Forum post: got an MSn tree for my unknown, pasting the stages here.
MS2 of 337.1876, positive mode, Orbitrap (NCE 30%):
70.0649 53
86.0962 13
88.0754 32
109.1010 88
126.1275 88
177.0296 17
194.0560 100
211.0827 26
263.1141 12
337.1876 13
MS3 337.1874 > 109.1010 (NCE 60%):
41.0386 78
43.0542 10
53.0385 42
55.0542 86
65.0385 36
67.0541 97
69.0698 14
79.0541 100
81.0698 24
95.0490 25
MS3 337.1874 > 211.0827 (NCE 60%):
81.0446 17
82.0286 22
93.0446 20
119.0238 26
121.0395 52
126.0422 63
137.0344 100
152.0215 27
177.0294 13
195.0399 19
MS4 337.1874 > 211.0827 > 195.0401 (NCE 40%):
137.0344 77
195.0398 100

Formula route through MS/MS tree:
C16H25N4O4+ -(C8H12N4O4)-> C8H13+
C16H25N4O4+ -(C8H14O)-> C8H11N4O3+
- Name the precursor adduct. [M+H]+
- Suggest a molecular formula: C16H24N4O4
- Propose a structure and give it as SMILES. COc1ncc(NC(=O)NC2CC(C)(C)OC2(C)C)cc1C(N)=O
